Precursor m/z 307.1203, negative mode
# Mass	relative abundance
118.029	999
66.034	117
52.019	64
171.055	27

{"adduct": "[M-H]-", "formula": "C17H16N4O2", "fragments": "66.034 C4H4N-; 52.019 C3H2N-", "smiles": "O=C(NCCn1cccc1)c1[nH]nc2c1COc1ccccc1-2", "instrument": "Orbitrap ID-X", "collision_energy": "NCE 60%"}
